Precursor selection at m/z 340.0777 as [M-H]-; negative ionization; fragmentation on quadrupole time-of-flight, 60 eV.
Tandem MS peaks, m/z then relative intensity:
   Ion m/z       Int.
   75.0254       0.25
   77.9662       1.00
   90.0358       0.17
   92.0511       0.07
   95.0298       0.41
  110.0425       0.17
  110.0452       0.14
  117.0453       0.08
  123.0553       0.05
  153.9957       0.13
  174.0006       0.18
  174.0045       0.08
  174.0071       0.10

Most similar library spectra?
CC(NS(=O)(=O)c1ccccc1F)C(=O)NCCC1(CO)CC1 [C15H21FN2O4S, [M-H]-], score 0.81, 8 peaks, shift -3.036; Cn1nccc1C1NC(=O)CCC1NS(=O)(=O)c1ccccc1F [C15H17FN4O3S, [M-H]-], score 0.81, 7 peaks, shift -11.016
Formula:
C14H16FN3O4S
Annotate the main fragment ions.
174.0045 C6H5FNO2S-; 153.9957 C6H4NO2S-; 117.0453 C7H5N2-; 95.0298 C6H4F-; 77.9662 NO2S-
Any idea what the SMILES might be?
c1cccc(S(=O)(=O)NCC2CCOC2c2nc(C)no2)c1F
